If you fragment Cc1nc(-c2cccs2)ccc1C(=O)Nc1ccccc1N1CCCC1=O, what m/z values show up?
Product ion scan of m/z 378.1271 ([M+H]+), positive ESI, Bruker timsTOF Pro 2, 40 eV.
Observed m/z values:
high:
202.0327 / 174.0377
mid:
147.0270 / 140.0500 / 204.0296
low:
176.0350
Collision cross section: 193.8
